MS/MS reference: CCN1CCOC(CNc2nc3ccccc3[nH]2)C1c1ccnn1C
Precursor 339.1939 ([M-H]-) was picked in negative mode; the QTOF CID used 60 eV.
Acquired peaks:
- short (up to 5%): 144.054	223.098	169.065	170.072	236.096
- medium (5 to 30%): 117.045	156.056
- tall (over 30%): 131.049	142.041	168.057
Collision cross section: 182.2
